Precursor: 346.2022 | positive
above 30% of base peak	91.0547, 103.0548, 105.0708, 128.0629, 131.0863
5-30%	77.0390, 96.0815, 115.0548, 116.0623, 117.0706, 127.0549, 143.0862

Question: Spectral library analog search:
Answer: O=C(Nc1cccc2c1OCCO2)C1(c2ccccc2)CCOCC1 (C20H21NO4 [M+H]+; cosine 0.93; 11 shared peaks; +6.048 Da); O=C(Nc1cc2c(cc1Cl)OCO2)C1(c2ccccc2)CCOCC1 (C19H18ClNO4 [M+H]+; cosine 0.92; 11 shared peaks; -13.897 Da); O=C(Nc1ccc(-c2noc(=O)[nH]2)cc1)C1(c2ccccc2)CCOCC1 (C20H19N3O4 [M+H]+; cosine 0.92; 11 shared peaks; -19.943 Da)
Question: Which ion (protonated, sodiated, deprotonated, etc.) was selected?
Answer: [M+H]+
Question: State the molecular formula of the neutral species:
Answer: C20H27NO4
Question: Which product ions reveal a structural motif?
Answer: 77.0390 = phenyl
Question: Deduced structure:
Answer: O=C(O)CCC1CCCN(C(=O)C2(c3ccccc3)CCOCC2)C1
Question: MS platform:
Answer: Bruker timsTOF Pro 2
Question: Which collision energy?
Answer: 60 eV
Question: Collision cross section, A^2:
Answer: 177.9
